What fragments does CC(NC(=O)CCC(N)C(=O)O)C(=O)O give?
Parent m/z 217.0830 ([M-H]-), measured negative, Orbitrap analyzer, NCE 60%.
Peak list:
m/z: 72.9926 82.0295 87.0082 88.0400 128.0349
Intensity: 7 4 3 100 4
assignment: - [C4H4NO-] [C3H3O3-] [C3H6NO2-] [C5H6NO3-]
